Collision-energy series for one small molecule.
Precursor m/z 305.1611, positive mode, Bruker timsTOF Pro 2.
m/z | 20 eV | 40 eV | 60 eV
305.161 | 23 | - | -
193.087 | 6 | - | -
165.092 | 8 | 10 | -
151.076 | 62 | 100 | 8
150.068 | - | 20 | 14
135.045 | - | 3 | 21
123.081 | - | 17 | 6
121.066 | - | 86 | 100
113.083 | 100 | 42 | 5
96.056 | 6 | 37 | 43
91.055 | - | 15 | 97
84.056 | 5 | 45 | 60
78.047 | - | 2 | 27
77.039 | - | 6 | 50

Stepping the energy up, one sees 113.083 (C4H9N4+) lose its lead to 121.066 (C8H9O+).
adduct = [M+H]+
fragments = 151.076 C9H11O2+; 135.045 C8H7O2+; 123.081 C8H11O+; 121.066 C8H9O+; 113.083 C4H9N4+; 96.056 C4H6N3+; 91.055 C7H7+; 84.056 C3H6N3+
formula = C15H20N4O3
smiles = COc1ccc(OC)c(CCC(=O)NCc2ncnn2C)c1
